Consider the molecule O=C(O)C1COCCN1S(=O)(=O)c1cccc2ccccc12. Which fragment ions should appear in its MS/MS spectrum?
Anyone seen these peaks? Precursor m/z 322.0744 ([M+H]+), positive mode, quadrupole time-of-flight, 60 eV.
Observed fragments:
strong (>30%): 109.103
medium (5-30%): 120.047 127.054 153.059
